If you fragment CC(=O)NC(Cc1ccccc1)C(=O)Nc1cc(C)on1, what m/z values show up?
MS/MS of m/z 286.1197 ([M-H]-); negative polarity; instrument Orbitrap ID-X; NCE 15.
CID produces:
97.0399 (13, C4H5N2O-), 153.0532 (6, C6H7N3O2-), 188.0702 (5, C11H10NO2-), 244.1072 (100, C13H14N3O2-), 286.1179 (3, C15H16N3O3-)
